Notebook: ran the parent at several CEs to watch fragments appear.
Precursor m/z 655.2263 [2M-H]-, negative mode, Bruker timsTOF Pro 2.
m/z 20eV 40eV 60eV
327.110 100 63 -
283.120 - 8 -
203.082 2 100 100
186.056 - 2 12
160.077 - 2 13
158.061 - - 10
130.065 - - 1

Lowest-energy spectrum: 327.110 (C16H15N4O4-) on top. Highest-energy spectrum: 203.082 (C11H11N2O2-) on top.
Q: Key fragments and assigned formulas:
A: 327.110 C16H15N4O4-, 203.082 C11H11N2O2-, 186.056 C11H8NO2-, 160.077 C10H10NO-, 158.061 C10H8NO-
Q: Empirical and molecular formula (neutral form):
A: C16H16N4O4
Q: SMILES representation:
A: CN1C(=O)CC(C(=O)Nc2ccn(CC(=O)O)n2)c2ccccc21
